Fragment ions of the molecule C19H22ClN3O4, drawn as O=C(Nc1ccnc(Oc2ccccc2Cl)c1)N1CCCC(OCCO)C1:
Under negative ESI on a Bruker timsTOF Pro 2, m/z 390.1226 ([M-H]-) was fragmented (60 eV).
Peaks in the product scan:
strong (>30%): 82.066 126.996 134.011
medium (5-30%): 134.019 134.024 181.042 202.008 210.042 245.011 245.016
